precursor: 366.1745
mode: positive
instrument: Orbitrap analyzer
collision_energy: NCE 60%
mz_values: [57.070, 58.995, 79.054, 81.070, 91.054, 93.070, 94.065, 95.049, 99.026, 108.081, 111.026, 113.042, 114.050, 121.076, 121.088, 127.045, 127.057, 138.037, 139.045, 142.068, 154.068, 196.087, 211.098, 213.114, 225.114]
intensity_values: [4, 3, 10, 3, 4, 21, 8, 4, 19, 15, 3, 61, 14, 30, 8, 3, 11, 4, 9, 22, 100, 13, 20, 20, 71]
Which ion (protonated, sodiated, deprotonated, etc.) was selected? [M+H]+
What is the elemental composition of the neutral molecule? C20H23N5S
Can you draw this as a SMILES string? CC(C)(C)c1csc(CNc2nc(-c3cccnc3)nc3c2CCC3)n1
